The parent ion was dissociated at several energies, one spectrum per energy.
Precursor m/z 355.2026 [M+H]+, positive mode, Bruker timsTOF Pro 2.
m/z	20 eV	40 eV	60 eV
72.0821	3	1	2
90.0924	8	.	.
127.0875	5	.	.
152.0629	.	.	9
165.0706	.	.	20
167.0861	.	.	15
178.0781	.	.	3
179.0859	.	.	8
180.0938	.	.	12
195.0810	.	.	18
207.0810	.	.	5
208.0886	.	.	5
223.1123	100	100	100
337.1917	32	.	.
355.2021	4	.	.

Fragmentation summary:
337.1917 C21H25N2O2+; 223.1123 C16H15O+; 195.0810 C14H11O+; 180.0938 C14H12+; 167.0861 C13H11+; 165.0706 C13H9+
What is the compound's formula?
C21H26N2O3
Candidate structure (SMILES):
CC1Cc2cc(-c3ccc(CNC(=O)NCC(C)(C)O)cc3)ccc2O1
What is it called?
3-(2-hydroxy-2-methylpropyl)-1-{[4-(2-methyl-2,3-dihydro-1-benzofuran-5-yl)phenyl]methyl}urea
